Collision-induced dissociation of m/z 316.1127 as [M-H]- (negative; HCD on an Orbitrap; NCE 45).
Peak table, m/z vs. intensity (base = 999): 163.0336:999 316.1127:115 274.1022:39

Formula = C16H19N3O2S
Groups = amide, benzene ring, piperidine, thiazole
Smiles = CC(=O)N1CCC(C(=O)Nc2nc3c(C)cccc3s2)CC1
Name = 1-acetyl-N-(4-methyl-1,3-benzothiazol-2-yl)piperidine-4-carboxamide
